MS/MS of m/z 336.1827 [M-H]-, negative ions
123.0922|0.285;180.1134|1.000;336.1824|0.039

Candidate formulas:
C19H23N5O (-0.8 ppm), C11H25ClFN9 (-1.7 ppm), C16H32FNOS2 (-2.8 ppm), C15H29ClFN3O2 (-9.7 ppm); 21 CHNOPSFCl formulas within 10 ppm
What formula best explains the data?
C19H23N5O
Annotate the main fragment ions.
180.1134 C9H14N3O-, 123.0922 C7H11N2-
Does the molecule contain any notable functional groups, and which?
amide; benzene ring; pyrazole
What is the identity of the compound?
N,1-dimethyl-N-[(5-phenyl-1H-pyrazol-3-yl)methyl]-3-(propan-2-yl)-1H-pyrazole-5-carboxamide
Annotated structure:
CC(C)c1cc(C(=O)N(C)Cc2cc(-c3ccccc3)[nH]n2)n(C)n1
Instrument:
Bruker timsTOF Pro 2
Which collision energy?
stepped 20/40/60 eV
Collision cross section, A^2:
215.3
